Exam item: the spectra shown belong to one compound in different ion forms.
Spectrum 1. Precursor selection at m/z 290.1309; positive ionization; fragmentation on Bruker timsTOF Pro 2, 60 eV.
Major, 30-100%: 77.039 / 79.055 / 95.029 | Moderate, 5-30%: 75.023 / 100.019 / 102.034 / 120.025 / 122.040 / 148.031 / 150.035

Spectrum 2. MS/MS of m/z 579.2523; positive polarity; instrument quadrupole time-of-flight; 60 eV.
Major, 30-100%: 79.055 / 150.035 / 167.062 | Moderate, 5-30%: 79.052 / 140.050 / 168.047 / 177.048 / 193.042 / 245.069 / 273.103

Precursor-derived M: 289.1236 from 290.1309 as [M+H]+; 289.1225 from 579.2523 as [2M+H]+.
FORMULA: C15H16FN3O2
FRAGMENTS: from the [2M+H]+ precursor, 273.103 C15H14FN2O2+; 167.062 C8H8FN2O+; 150.035 C8H5FNO+
NAME: rac-(1R,2R,4S,5S)-4-amino-N-[(5-fluoro-1,2-benzoxazol-3-yl)methyl]bicyclo[3.1.0]hexane-2-carboxamide
SMILES: NC1CC(C(=O)NCc2noc3ccc(F)cc23)C2CC12
